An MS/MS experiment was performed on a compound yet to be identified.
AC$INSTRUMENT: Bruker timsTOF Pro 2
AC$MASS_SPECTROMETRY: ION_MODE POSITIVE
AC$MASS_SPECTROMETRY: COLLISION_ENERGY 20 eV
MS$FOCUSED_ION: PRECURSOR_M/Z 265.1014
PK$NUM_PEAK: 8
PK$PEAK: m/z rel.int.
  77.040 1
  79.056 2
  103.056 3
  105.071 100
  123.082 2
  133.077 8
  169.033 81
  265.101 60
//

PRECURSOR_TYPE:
[M+H]+
Which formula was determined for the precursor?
C13H17N2O2S+
Composition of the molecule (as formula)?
C13H16N2O2S
Double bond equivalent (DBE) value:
7
Anyone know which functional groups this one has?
benzene ring; imidazole
Structure, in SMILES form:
CCc1nccn1S(=O)(=O)c1ccc(C)c(C)c1
